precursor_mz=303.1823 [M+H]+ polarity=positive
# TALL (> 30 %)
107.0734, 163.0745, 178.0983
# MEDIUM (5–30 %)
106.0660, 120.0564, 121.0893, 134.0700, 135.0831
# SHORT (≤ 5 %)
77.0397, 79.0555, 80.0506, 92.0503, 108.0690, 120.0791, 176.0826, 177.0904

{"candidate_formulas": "C16H22N4O2 (+2.5 ppm), C11H23ClN8 (+5.3 ppm), C13H26N4O2S (-8.7 ppm); 16 CHNOPSFCl formulas within 10 ppm", "formula": "C16H22N4O2", "precursor_ion": "C16H23N4O2+", "rdbe": "8", "groups": "amide; pyridine; pyrazole", "smiles": "Cc1cc(C)c2c(OCC(=O)NC3CCCC3)nn(C)c2n1", "instrument": "Bruker timsTOF Pro 2", "collision_energy": "60 eV", "ccs": "179.8"}
